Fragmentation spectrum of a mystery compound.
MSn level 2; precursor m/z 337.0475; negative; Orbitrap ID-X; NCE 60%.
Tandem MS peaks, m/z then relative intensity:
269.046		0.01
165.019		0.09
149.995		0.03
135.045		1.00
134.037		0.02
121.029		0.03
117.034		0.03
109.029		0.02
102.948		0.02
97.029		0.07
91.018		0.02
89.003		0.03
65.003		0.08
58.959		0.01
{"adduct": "[M+Cl]-", "formula": "C16H14O6", "smiles": "COc1cc(O)c2c(c1)OC(c1cc(O)cc(O)c1)CC2=O", "name": "Blumeatin", "reported_from": "Vitex agnus-castus, Dodonaea viscosa"}
